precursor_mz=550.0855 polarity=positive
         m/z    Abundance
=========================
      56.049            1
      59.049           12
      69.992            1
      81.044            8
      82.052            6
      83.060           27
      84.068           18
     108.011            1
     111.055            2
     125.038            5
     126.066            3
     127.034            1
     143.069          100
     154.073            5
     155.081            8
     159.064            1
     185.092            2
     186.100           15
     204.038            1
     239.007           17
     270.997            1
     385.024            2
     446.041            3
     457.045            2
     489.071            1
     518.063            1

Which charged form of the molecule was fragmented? [M+H]+
Candidate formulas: C21H22ClF2N3O8S (-0.4 ppm), C22H15ClF3N7O5 (+1.3 ppm), C16H25ClF4NO11P (-1.4 ppm), C17H22Cl2N9O6P (-4.6 ppm); 340 CHNOPSFCl formulas within 5 ppm
Candidate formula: C21H22ClF2N3O8S
Please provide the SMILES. COCCOC(=O)N1CCN(S(=O)(=O)c2cc(F)c(Oc3ccc(Cl)cc3)c(F)c2)C(C(=O)NO)C1
MS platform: Orbitrap ID-X
Collision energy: merged NCE 20/30/60
